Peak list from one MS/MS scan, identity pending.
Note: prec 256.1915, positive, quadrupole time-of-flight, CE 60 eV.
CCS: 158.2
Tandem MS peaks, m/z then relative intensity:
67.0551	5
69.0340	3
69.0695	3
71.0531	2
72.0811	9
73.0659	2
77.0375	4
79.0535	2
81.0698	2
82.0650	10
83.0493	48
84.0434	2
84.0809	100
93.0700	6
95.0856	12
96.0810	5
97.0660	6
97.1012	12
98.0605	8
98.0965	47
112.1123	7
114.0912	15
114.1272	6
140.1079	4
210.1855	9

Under [M+H]+, neutral M equals 256.1915 - 1.0073 = 255.1842 Da.
Within 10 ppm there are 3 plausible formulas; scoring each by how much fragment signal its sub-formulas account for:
C14H25NO3 +3.1 ppm, 98%
C12H22FN5 -6.7 ppm, 78%
C7H22FN7O2 +9.1 ppm, 8%
Discriminating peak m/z 97.0660: C14H25NO3 explains as C6H9O+; C12H22FN5 has no candidate.
C14H25NO3 is favoured by the fragmentation data (+3.1 ppm; RDBE 3).
Observed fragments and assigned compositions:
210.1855 C13H24NO+, loss of formic acid (or H2O + CO) (CH2O2)
114.0912 C6H12NO+, loss of C8H14O2
98.0965 C6H12N+, loss of C8H14O3
97.1012 C7H13+, loss of C7H13NO3
95.0856 C7H11+, loss of C7H15NO3
84.0809 C5H10N+, loss of C9H16O3; tetrahydropyridinium (piperidine type)
83.0493 C5H7O+, loss of C9H19NO2
82.0650 C5H8N+, loss of C9H18O3
72.0811 C4H10N+, loss of C10H16O3
Which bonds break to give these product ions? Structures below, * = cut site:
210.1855 *CC(C)(C)CC(=O)N1CCCC(C)C1C
97.1012 *CCCC(C)C(*)C
95.0856 *CCCC(C)C(*)C
Verdict: CC1CCCN(C(=O)CC(C)(C)CC(=O)O)C1C (formula C14H25NO3).
